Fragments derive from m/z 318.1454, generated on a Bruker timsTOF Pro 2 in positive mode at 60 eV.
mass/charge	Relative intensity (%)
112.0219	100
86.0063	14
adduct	[M+H]+
candidate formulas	C14H21F2N3OS (+2.5 ppm), C15H24ClNO4 (-4.0 ppm), C11H20ClN7O2 (+4.5 ppm), C14H24FN3S2 (-4.6 ppm), C10H20N7O3P (+5.0 ppm); 41 CHNOPSFCl formulas within 10 ppm
formula	C14H21F2N3OS
fragments	112.0219 C5H6NS+, 86.0063 C3H4NS+
rdbe	5
smiles	C1CC(C(C)NC(=O)NC(C)c2nccs2)CCC1(F)F
name	1-[1-(4,4-difluorocyclohexyl)ethyl]-3-[(1S)-1-(1,3-thiazol-2-yl)ethyl]urea
